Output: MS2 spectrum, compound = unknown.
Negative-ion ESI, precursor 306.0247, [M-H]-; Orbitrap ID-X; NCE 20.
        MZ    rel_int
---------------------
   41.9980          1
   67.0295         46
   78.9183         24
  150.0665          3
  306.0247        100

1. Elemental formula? C13H14BrN3O
2. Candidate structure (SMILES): O=C(NCCCn1ccnc1)c1cccc(Br)c1
